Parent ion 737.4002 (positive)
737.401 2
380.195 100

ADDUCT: [2M+Na]+
FORMULA: C20H27N3O3
PRECURSOR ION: C40H54N6NaO6+
FRAGMENTS: 380.195 C20H27N3NaO3+
INSTRUMENT: Bruker timsTOF Pro 2
COLLISION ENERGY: 20 eV
CCS: 267.5
